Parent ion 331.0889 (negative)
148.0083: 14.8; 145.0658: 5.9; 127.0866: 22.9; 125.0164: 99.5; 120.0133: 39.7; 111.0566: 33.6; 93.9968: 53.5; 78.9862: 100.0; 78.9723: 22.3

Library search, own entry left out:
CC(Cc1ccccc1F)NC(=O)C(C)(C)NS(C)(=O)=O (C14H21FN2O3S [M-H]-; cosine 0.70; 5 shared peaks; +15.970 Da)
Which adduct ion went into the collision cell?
[M-H]-
Formulas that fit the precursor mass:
C14H21ClN2O3S (+0.1 ppm), C15H13F5N2O (+4.1 ppm), C10H20ClF2N4O2P (-5.6 ppm); 79 CHNOPSFCl formulas within 10 ppm
Best-fit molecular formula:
C14H21ClN2O3S
Fragment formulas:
148.0083 C4H6NO3S-, 127.0866 C6H11N2O-, 125.0164 C7H6Cl-, 120.0133 C3H6NO2S-, 93.9968 CH4NO2S-, 78.9862 CH3O2S-
Functional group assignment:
amide, sulfonamide, benzene ring, aryl chloride
Report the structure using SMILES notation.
CC(NS(C)(=O)=O)C(=O)NC(C)(C)Cc1ccccc1Cl
Instrument:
Bruker timsTOF Pro 2
Collision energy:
60 eV
CCS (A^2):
180.0
